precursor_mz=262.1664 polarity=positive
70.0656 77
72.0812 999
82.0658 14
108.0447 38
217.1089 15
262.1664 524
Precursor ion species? [M+H]+. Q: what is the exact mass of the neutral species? 261.1590. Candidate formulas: C13H19N5O (+0.6 ppm), C10H20FN5O2 (-3.8 ppm), C8H19F4N5 (+5.6 ppm); 7 CHNOPSFCl formulas within 10 ppm. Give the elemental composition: C13H19N5O. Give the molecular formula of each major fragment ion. 108.0447 C6H6NO+, 72.0812 C4H10N+, 70.0656 C4H8N+. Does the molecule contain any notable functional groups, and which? amide, tertiary amine, pyrazole. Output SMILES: n1(CCN(C)C)cc(NC(=O)c2cccn2C)cn1. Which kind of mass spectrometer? Bruker timsTOF Pro 2. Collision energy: stepped 20/40/60 eV. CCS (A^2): 170.1.
